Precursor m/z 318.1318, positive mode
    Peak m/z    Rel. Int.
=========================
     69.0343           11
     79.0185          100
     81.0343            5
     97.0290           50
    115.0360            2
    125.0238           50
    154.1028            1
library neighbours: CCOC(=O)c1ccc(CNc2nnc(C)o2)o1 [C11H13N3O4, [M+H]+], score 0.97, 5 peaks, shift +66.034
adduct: [M+H]+
formula: C15H18F3NO3
fragments: 125.0238 C6H5O3+; 69.0343 C4H5O+
smiles: O=C(O)c1ccc(CN2CCC(C(F)(F)F)C3(CCC3)C2)o1
name: 5-{[9-(trifluoromethyl)-6-azaspiro[3.5]nonan-6-yl]methyl}furan-2-carboxylic acid
instrument: Bruker timsTOF Pro 2
collision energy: 60 eV
ccs: 167.8
